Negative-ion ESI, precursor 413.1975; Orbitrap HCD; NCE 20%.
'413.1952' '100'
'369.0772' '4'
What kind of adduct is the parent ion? [M-H]-
Calc. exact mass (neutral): 414.2042
MolecularFormula: C24H30O6
Assign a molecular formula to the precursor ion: C24H29O6-
What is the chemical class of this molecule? Organoheterocyclic compounds > Benzopyrans > 1-benzopyrans
NP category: Polyketides; Phloroglucinols; Dimeric phloroglucinols
Canonical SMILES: CC(C)C(=O)c1c(O)cc(O)c2c1OC1=C(C(=O)C(C)(C)C(=O)C1(C)C)C2C(C)C
Title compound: Myrtucommulone B
